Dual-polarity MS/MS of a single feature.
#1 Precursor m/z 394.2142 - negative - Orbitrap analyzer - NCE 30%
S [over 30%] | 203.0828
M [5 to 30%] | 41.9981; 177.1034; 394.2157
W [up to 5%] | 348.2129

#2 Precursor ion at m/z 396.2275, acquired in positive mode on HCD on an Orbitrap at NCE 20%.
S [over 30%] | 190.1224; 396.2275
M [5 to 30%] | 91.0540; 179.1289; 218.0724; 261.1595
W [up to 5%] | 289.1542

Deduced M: 395.2215 from 394.2142 as [M-H]-; 395.2202 from 396.2275 as [M+H]+.
Composition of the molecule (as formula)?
C23H29N3O3
Label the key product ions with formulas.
from the [M+H]+ precursor, 289.1542 C16H21N2O3+, 261.1595 C15H21N2O2+, 190.1224 C12H16NO+, 91.0540 C7H7+
Candidate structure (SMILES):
N(Cc1ccccc1)C(=O)C(C)NC(=O)C(c1ccccc1)N1CCC(O)CC1
